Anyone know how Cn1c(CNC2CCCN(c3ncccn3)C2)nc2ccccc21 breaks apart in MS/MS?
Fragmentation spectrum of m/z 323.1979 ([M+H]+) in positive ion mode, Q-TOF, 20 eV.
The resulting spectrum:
- abundant (>30%): 145.076 [C9H9N2+],162.103 [C9H12N3+],323.198 [C18H23N6+]
- less abundant (5-30%): 133.076 [C8H9N2+],191.130 [C10H15N4+]
